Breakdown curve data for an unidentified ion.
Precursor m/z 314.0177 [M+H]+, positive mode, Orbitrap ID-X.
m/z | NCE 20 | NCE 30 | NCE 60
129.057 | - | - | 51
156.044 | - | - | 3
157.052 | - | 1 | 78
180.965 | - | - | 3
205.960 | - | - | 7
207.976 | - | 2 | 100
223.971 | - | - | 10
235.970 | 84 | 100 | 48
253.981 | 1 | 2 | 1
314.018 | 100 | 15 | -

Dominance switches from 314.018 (C16H13BrNO+) to 207.976 (C9H7BrN+) across the collision energy range.
Q: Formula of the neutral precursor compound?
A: C16H12BrNO
Q: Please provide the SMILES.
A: O=c1[nH]c2ccc(Br)cc2cc1Cc1ccccc1
